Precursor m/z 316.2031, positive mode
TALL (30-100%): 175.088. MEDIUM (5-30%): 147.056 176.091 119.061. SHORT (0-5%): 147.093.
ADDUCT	[M+H]+
FORMULA	C18H25N3O2
GROUPS	amide, benzene ring, pyrrolidine, imidazole
SMILES	CCn1c(=O)n(CC(=O)N2CCCC2C(C)C)c2ccccc21
INSTRUMENT	Bruker timsTOF Pro 2
COLLISION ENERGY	40 eV
